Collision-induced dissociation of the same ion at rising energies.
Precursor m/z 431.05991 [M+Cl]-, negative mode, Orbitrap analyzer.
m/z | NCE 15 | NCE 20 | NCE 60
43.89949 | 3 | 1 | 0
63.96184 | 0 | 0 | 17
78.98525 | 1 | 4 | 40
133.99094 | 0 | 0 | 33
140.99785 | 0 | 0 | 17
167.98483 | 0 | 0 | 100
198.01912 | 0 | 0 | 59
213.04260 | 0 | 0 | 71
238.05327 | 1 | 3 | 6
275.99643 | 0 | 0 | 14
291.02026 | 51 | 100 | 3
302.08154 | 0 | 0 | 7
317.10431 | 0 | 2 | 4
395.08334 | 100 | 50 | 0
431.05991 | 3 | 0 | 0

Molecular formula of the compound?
C18H21ClN2O4S
Best-matching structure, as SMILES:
COc1ccc(NC(=O)CN(CCc2ccccc2)S(C)(=O)=O)cc1Cl
Putative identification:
N-(3-chloro-4-methoxyphenyl)-2-[(methylsulfonyl)(2-phenylethyl)amino]acetamide
